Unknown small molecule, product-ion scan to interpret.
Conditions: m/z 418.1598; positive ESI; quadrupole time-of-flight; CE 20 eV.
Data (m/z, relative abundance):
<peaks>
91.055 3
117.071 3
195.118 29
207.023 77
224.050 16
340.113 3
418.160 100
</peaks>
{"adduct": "[M+H]+", "formula": "C24H23N3O2S", "smiles": "O=C(NCC(C)(c1ccccc1)c1ccccc1)c1sc2ncn(C)c(=O)c2c1C"}
